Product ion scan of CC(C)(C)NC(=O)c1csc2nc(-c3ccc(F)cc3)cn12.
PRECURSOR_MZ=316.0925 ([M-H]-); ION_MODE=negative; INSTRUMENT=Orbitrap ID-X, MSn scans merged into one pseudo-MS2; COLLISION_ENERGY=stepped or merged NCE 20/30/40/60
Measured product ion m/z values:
57.9756;29
70.9834;6
81.9757;18
95.9913;9
158.0411;7
159.0363;5
170.0069;2
183.0362;2
185.0519;33
189.0052;4
190.0130;6
216.0160;11 (C11H5FN2S-)
217.0236;100 (C11H6FN2S-)
261.0131;3
316.0915;8 (C16H15FN3OS-)
